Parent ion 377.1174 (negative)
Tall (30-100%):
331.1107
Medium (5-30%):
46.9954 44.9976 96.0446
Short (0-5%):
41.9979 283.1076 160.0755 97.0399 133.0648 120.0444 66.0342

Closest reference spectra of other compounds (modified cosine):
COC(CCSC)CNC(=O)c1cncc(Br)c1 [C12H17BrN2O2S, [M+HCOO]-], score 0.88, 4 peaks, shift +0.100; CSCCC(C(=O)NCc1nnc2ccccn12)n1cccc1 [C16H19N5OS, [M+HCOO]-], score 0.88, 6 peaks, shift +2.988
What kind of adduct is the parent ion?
[M+HCOO]-
Formulas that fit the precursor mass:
C15H22F2N2S2 (-0.2 ppm), C17H20N2O3S (-0.8 ppm), C25H16O (-2.8 ppm), C19H21ClO3 (+3.8 ppm), C17H23ClF2S (+4.5 ppm); 36 CHNOPSFCl formulas within 5 ppm
Provide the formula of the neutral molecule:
C17H20N2O3S
What's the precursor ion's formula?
C18H21N2O5S-
Exercise: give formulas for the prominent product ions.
331.1107 C17H19N2O3S-, 46.9954 CH3S-, 41.9979 CNO-
Marker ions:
41.9979 = cyanate
Detected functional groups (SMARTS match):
amide, thioether, benzene ring, furan
What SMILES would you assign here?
CSCCC(NC(=O)c1ccccc1)C(=O)NCc1ccco1
Instrument:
Orbitrap ID-X
Collision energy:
NCE 15/20/60 merged
